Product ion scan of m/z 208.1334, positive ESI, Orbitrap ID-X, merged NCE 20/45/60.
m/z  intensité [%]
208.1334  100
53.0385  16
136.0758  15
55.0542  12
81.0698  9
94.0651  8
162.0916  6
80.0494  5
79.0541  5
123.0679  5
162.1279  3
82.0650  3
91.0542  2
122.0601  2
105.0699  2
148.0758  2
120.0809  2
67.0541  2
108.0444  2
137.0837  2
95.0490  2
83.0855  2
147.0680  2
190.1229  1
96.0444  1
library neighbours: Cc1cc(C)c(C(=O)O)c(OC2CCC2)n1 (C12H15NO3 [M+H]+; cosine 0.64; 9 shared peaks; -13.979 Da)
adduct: [M+H]+
neutral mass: 207.1259
candidate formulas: C12H17NO2 (+0.9 ppm), C5H17N7S (-2.4 ppm), C9H18FNO3 (-4.6 ppm)
formula: C12H17NO2
class: Hydropyridines
smiles: Cc1cc(C2CCCCC2)n(O)c(=O)c1
name: Ciclopirox
